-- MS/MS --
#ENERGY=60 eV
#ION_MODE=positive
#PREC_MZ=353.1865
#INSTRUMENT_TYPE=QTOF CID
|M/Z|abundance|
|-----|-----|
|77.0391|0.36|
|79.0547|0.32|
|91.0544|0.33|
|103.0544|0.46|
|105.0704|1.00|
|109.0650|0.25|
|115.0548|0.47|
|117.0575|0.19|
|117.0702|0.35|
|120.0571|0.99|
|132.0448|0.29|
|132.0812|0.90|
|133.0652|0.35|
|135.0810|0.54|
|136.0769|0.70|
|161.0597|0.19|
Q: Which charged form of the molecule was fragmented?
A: [M+H]+
Q: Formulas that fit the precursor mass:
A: C21H24N2O3 (+1.5 ppm), C18H31ClF2S (-3.1 ppm), C16H33ClN2S2 (+5.3 ppm), C21H27ClF2 (+6.5 ppm), C10H24N8O6 (-7.5 ppm); 49 CHNOPSFCl formulas within 10 ppm
Q: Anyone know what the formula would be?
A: C21H24N2O3
Q: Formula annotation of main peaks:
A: 136.0769 C8H10NO+; 135.0810 C9H11O+; 132.0812 C9H10N+; 120.0571 C8H8O+; 105.0704 C8H9+
Q: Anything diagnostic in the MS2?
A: 91.0544 = benzyl/tropylium; 77.0391 = phenyl
Q: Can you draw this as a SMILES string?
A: COc1ccc(C(CC(=O)Nc2ccc3c(c2)CCC3)NC(C)=O)cc1
